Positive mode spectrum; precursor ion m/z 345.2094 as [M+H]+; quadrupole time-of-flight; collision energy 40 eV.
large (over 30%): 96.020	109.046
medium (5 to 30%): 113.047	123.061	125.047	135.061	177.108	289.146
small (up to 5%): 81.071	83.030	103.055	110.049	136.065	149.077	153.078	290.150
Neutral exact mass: 344.2012
Formula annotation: C19H25FN4O
What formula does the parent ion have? C19H26FN4O+
Top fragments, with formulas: 135.061 C9H8F+; 125.047 C4H5N4O+; 123.061 C8H8F+; 109.046 C7H6F+; 96.020 C3H2N3O+
Candidate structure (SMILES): CC1(Cc2ccc(F)cc2)CCCN1C(=O)c1ncn(C(C)(C)C)n1
